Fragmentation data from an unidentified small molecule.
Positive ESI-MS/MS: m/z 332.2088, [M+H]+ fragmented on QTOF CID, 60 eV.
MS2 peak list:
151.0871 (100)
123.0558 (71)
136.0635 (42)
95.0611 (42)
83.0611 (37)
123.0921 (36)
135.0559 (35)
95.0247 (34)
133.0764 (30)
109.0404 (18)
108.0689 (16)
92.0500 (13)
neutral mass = 331.2008
precursor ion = C17H26N5O2+
fragments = 151.0871 C8H11N2O+; 135.0559 C7H7N2O+; 133.0764 C8H9N2+; 123.0921 C7H11N2+; 123.0558 C6H7N2O+; 95.0611 C5H7N2+; 95.0247 C4H3N2O+; 83.0611 C4H7N2+
formula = C17H25N5O2
rdbe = 8
groups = amide; morpholine; pyrazole
smiles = CCn1cc(C2CN(C(=O)c3c(C)n[nH]c3C(C)C)CCO2)cn1
